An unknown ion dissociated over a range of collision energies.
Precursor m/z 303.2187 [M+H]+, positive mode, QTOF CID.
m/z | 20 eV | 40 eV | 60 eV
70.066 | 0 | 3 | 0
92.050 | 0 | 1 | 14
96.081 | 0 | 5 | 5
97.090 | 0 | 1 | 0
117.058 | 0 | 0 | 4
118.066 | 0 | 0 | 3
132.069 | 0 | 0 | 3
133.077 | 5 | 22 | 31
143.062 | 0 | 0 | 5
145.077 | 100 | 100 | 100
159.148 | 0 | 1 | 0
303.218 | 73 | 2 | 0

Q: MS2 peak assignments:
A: 145.077 C9H9N2+, 133.077 C8H9N2+, 92.050 C6H6N+
Q: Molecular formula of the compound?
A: C17H26N4O
Q: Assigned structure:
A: Cc1cccn2c(CNC3(CCO)CCN(C)CC3)cnc12
Q: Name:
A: 2-{1-methyl-4-[({8-methylimidazo[1,2-a]pyridin-3-yl}methyl)amino]piperidin-4-yl}ethan-1-ol
